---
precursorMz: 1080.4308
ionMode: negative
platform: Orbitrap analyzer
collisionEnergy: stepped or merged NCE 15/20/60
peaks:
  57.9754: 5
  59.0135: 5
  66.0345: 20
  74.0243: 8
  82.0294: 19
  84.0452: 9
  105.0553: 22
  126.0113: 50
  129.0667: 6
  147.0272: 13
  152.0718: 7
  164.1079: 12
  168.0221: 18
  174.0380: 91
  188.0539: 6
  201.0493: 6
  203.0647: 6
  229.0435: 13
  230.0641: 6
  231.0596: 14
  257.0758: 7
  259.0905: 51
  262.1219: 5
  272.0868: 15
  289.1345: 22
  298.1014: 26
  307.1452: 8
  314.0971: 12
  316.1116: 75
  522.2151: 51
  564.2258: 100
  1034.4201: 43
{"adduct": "[M+HCOO]-", "formula": "C55H66ClN7O9S", "precursor_ion": "C56H67ClN7O11S-", "smiles": "O(CCOCCNC(=O)c1ccc(-c2ccc3c(c2)C(Nc2ccc(Cl)cc2)CC(C)N3C(C)=O)cc1)CCOCC(=O)NC(C(=O)N1CC(O)CC1C(=O)NCc1ccc(-c2scnc2C)cc1)C(C)(C)C", "name": "MZP-54"}
